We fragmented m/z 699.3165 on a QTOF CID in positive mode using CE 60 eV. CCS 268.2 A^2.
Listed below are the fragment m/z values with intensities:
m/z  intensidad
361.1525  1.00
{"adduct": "[2M+Na]+", "neutral_mass": "338.1630", "formula": "C20H22N2O3"}
